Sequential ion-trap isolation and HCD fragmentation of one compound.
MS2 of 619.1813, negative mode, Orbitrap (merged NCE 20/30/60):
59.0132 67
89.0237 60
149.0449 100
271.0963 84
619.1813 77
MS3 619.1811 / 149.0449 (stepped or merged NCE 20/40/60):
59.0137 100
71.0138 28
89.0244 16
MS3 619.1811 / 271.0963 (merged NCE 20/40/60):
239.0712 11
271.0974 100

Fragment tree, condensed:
C27H36ClO14-, minus C22H27ClO9 gives C5H9O5-
1. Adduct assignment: [M+Cl]-
2. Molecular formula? C27H36O14
3. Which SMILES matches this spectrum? COc1c2c(cc3oc(C)cc(=O)c13)OC(C(C)(C)OC1OC(COC3OCC(O)(CO)C3O)C(O)C(O)C1O)C2
